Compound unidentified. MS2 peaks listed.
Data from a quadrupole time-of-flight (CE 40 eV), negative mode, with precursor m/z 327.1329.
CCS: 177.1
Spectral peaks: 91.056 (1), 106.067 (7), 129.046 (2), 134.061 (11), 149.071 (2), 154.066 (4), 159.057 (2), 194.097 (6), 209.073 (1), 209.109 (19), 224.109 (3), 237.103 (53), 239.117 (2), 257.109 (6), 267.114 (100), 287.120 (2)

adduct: [M-H]-
neutral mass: 328.1399
precursor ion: C16H18F3N2O2-
fragments: 267.114 C16H15N2O2-, 257.109 C15H14FN2O-, 209.109 C14H13N2-, 134.061 C8H8NO-
formula: C16H19F3N2O2
smiles: c12cc(NC(=O)C3CCCCC3C(F)(F)F)cnc1CCOC2
